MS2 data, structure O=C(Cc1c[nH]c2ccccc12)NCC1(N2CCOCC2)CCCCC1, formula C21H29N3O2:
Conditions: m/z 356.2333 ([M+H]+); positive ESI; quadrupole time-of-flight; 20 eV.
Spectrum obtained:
[356.234,999] [C21H30N3O2+], [269.166,910] [C17H21N2O+], [88.076,97] [C4H10NO+], [112.112,91] [C7H14N+], [175.088,35] [C10H11N2O+], [130.066,34] [C9H8N+]
